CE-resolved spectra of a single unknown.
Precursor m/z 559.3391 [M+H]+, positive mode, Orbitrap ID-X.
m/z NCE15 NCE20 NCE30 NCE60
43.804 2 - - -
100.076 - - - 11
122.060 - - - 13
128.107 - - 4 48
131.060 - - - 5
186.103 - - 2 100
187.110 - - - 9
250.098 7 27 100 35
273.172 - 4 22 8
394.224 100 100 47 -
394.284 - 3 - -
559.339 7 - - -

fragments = 394.224 C22H28N5O2+; 273.172 C15H21N4O+; 250.098 C15H12N3O+; 128.107 C7H14NO+; 122.060 C7H8NO+; 100.076 C5H10NO+
formula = C32H42N6O3
smiles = Cc1ccc(CCCO)c(NCc2ccc3nc(NCCCN4CCOCC4)n(Cc4nc(C)ccc4O)c3c2)c1
